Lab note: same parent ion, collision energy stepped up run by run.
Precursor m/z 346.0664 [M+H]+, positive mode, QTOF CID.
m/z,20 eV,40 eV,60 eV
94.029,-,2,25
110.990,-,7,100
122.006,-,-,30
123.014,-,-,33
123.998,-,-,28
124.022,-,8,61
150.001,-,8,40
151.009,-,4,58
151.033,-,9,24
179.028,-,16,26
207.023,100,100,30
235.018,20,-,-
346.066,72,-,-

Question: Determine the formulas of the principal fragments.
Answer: 235.018 C10H7N2O3S+; 151.009 C7H5NOS+; 150.001 C7H4NOS+; 124.022 C6H6NS+; 123.014 C6H5NS+; 122.006 C6H4NS+
Question: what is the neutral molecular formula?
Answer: C16H12FN3O3S
Question: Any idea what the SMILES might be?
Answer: O=C(CNC(=O)c1cnc(-c2ccco2)s1)Nc1ccc(F)cc1
